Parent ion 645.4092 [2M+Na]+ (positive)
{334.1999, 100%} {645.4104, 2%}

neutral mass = 311.2097
formula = C17H29NO4
precursor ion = C34H58N2NaO8+
fragments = 334.1999 C17H29NNaO4+
instrument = Bruker timsTOF Pro 2
collision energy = 20 eV
ccs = 259.9
